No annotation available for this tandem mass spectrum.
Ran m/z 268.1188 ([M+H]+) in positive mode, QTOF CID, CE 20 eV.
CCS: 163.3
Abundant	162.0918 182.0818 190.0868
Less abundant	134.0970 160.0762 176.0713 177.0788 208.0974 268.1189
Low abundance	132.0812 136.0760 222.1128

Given [M+H]+, one obtains M = 268.1188 - 1.0073 = 267.1115 Da.
10 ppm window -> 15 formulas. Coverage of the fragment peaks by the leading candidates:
C13H17NO5 +3.2 ppm, 100%
C11H14FN5O2 -6.1 ppm, 62%
C7H18N5O4P +7.0 ppm, 92%
C12H18N3O2P -8.0 ppm, 62%
Of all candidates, C13H17NO5 explains the product ions best (+3.2 ppm, RDBE 6).
Going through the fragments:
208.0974 C11H14NO3+, loss of acetic acid (C2H4O2)
190.0868 C11H12NO2+, loss of C2H6O3
182.0818 C9H12NO3+, loss of C4H6O2
177.0788 C10H11NO2+, loss of C3H7O3
162.0918 C10H12NO+, loss of C3H6O4
160.0762 C10H10NO+, loss of C3H8O4
134.0970 C9H12N+, loss of C4H6O5
Which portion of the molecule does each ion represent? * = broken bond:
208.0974 *Oc1ccc(NC(=O)C(C)OC)c(C)c1
190.0868 *c1ccc(NC(=O)C(C)OC)c(C)c1
182.0818 *Nc1ccc(OCC(=O)O)cc1C
162.0918 *c1ccc(NC(=O)C(*)C)c(C)c1
We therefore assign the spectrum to COC(C)C(=O)Nc1ccc(OCC(=O)O)cc1C, a compound of formula C13H17NO5.
